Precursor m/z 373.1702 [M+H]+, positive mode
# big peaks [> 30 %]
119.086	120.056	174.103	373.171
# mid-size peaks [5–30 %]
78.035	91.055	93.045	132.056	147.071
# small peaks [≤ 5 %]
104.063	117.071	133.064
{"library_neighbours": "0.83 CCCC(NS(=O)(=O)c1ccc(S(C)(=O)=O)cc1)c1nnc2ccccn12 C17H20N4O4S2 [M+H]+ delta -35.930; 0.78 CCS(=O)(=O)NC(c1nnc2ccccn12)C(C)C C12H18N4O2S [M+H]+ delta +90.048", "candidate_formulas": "C12H24N10S2 (+0.6 ppm), C19H24N4O2S (+2.5 ppm), C16H28N4O2S2 (-6.6 ppm); 82 CHNOPSFCl formulas within 10 ppm", "formula": "C19H24N4O2S", "precursor_ion": "C19H25N4O2S+", "fragments": "174.103 C10H12N3+, 132.056 C7H6N3+, 120.056 C6H6N3+, 119.086 C9H11+, 117.071 C9H9+", "rdbe": "10", "name": "2,4,6-trimethyl-N-(1-{[1,2,4]triazolo[4,3-a]pyridin-3-yl}butyl)benzene-1-sulfonamide", "smiles": "CCCC(NS(=O)(=O)c1c(C)cc(C)cc1C)c1nnc2ccccn12", "instrument": "Bruker timsTOF Pro 2", "collision_energy": "20/40/60 eV combined", "ccs": "188.8"}
